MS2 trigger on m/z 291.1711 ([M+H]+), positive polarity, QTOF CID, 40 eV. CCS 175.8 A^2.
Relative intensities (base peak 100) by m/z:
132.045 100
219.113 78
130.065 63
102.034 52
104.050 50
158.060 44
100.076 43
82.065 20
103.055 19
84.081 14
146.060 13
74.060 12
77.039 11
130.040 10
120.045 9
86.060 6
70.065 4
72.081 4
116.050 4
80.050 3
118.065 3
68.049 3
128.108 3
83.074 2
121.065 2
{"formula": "C16H22N2O3", "smiles": "c1(OCC(O)CN2CCOCC2(C)C)ccc(C#N)cc1"}
